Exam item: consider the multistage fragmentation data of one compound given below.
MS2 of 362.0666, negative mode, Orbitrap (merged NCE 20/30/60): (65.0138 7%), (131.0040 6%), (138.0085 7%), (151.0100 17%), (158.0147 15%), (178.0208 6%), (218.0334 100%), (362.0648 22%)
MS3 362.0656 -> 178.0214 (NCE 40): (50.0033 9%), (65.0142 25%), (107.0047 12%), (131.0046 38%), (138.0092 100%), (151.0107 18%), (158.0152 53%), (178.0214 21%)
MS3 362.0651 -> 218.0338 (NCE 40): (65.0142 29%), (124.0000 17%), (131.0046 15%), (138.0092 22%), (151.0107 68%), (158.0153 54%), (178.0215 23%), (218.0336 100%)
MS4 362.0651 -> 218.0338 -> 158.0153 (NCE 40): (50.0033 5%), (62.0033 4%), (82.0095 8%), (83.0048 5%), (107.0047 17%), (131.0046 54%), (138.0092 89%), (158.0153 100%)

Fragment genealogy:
C16H8F4N5O- -(C8H6F2N2O)-> C8H2F2N3-
C16H8F4N5O- -(C8H4N2O)-> C8H4F4N3- -(F3H3)-> C8HFN3-
adduct	[M-H]-
formula	C16H9F4N5O
smiles	N#Cc1ccc(NC(=O)c2cc3nc(C(F)F)cc(C(F)F)n3n2)cc1
name	N-(4-cyanophenyl)-5,7-bis(difluoromethyl)pyrazolo[1,5-a]pyrimidine-2-carboxamide
